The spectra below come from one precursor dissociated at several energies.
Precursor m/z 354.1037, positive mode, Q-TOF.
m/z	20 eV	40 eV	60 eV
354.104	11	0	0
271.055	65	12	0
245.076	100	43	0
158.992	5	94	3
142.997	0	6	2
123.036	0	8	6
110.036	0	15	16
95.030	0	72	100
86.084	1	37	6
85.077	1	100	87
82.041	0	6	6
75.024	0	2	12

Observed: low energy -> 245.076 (C10H14FN2O2S+) base peak; high energy -> 95.030 (C6H4F+) base peak.
Adduct: [M+H]+
Fragments: 271.055 C11H12FN2O3S+; 245.076 C10H14FN2O2S+; 158.992 C6H4FO2S+; 95.030 C6H4F+; 86.084 C4H10N2+; 85.077 C4H9N2+
Formula: C14H16FN5O3S
Smiles: C(=O)(Nc1cn[nH]c1)N1CCN(S(=O)(=O)c2ccc(F)cc2)CC1
Name: 4-(4-fluorobenzenesulfonyl)-N-(1H-pyrazol-4-yl)piperazine-1-carboxamide
